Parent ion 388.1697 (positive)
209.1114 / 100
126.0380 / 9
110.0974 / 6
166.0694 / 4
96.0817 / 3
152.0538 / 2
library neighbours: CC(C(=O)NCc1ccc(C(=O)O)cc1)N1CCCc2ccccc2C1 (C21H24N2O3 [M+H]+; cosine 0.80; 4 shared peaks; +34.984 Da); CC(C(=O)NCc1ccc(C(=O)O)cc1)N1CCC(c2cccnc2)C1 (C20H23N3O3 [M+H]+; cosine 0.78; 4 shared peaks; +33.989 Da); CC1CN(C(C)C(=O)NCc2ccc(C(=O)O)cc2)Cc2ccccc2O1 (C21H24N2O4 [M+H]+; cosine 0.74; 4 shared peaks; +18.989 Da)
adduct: [M+H]+
formula: C20H25N3O3S
smiles: Cc1csc(C2CCCN(C(C)C(=O)NCc3ccc(C(=O)O)cc3)C2)n1
instrument: Bruker timsTOF Pro 2
collision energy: 40 eV
ccs: 192.8
